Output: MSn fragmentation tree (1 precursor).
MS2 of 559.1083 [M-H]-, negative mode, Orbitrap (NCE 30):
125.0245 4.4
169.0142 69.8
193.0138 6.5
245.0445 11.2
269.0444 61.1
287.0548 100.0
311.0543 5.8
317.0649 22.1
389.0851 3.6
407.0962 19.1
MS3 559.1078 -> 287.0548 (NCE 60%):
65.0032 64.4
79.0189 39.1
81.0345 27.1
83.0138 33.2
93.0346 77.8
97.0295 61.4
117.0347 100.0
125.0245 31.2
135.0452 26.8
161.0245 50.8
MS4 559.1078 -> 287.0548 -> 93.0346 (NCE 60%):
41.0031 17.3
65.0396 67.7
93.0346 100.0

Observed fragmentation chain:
C26H23O14- -(C11H12O8)-> C15H11O6- -(C9H6O5)-> C6H5O-
FORMULA: C26H24O14
CLASS: Organic oxygen compounds > Organooxygen compounds > Carbohydrates and carbohydrate conjugates
SMILES: O=C(OC1C(c2c(O)cc(O)c(C(=O)c3ccc(O)cc3)c2O)OC(CO)C(O)C1O)c1cc(O)c(O)c(O)c1
